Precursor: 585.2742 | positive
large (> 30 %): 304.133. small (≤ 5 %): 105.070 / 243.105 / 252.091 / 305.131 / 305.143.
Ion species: [2M+Na]+
Q: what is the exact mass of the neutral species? 281.1427
Assigned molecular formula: C15H20FNO3
Structure, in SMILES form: COC(=O)CC(C)NC(=O)C(C)(C)c1ccc(F)cc1
Instrument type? Bruker timsTOF Pro 2
Energy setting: 20/40/60 eV combined
